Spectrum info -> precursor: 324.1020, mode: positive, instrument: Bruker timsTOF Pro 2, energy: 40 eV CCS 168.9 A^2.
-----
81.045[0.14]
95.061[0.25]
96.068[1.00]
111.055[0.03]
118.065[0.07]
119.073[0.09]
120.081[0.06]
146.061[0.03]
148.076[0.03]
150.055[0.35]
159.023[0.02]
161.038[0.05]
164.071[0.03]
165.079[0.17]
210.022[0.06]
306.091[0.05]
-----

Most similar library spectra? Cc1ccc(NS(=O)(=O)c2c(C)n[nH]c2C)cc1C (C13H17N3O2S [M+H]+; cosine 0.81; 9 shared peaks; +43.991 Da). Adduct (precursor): [M+H]+. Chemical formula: C14H17N3O4S. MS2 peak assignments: 165.079 C9H11NO2+, 150.055 C8H8NO2+, 120.081 C8H10N+, 119.073 C8H9N+, 118.065 C8H8N+, 96.068 C5H8N2+, 95.061 C5H7N2+, 81.045 C4H5N2+. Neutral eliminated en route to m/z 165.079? C5H7N2O2S. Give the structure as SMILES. c1cc(C(=O)O)cc(NS(=O)(=O)c2cnc(C)n2C)c1CC.
